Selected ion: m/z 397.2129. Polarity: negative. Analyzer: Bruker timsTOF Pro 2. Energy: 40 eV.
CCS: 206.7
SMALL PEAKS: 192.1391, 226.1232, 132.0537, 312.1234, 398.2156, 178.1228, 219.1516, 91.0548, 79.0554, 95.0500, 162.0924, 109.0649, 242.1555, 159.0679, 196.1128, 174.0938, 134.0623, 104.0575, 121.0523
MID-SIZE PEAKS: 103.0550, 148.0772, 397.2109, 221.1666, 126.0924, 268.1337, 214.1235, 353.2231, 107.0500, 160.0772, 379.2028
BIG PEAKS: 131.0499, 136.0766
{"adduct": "[M-H]-", "formula": "C23H30N2O4", "fragments": "136.0766 C8H10NO-; 131.0499 C9H7O-; 103.0550 C8H7-", "rdbe": "10", "groups": "carboxylic acid, amide, benzene ring, piperidine", "smiles": "C1CN(C(=O)CCc2ccccc2C(=O)O)CCC12CC2C(=O)N1CCCCC1"}
